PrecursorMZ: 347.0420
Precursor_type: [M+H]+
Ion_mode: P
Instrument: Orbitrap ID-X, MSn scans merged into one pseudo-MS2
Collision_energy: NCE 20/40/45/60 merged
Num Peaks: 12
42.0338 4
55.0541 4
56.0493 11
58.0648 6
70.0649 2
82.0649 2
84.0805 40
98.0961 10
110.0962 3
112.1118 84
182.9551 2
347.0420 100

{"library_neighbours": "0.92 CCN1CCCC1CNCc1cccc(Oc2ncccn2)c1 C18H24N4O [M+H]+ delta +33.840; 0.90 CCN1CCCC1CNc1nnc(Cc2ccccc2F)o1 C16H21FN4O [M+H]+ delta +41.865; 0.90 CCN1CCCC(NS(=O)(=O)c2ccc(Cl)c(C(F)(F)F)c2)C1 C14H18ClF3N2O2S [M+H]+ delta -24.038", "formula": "C13H19BrN2O2S", "fragments": "112.1118 C7H14N+, 98.0961 C6H12N+, 84.0805 C5H10N+, 58.0648 C3H8N+, 56.0493 C3H6N+", "smiles": "c1cc(Br)ccc1S(=O)(=O)NCC1CCCN1CC"}
